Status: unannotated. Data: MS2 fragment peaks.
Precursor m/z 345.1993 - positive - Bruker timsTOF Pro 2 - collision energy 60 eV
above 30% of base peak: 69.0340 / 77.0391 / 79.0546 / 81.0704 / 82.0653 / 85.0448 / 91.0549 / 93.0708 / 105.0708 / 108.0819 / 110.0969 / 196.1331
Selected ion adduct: [M+H]+. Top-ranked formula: C17H26F2N2O3. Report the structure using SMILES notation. NC(=O)C1CCOC1CC1CCN(C(=O)CC2CC(F)(F)C2)CC1.
